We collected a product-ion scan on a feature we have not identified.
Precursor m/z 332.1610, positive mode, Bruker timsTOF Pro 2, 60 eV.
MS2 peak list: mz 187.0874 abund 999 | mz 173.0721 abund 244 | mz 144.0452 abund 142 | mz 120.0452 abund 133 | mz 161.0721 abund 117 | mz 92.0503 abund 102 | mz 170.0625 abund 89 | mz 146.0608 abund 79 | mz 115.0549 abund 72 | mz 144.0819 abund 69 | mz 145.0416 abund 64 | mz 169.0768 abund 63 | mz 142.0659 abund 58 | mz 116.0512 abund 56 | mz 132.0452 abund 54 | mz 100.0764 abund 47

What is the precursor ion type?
[M+H]+
What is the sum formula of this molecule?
C17H21N3O4
Structure, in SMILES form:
C(CCC(=O)NC(C)CCC(=O)O)c1nc2ccccc2c(=O)[nH]1
